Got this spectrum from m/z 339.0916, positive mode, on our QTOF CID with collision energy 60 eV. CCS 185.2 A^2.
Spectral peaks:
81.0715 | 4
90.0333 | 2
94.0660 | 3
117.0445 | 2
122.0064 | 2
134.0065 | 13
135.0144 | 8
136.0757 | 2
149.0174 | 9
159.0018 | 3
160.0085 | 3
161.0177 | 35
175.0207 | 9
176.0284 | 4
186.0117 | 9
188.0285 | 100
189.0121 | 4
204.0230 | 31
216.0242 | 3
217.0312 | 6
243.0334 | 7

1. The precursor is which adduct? [M+H]+
2. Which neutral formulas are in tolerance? C17H11F5N2 (+0.2 ppm), C17H14N4O2S (+1.7 ppm), C14H12F2N4O4 (+4.9 ppm), C10H21Cl2FN2O5 (+9.4 ppm); 105 CHNOPSFCl formulas within 10 ppm
3. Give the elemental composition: C17H14N4O2S
4. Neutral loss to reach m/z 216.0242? C7H9NO
5. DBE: 13
6. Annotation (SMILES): O=c1c2sc3ncccc3c2ncn1Cc1noc2c1CCCC2
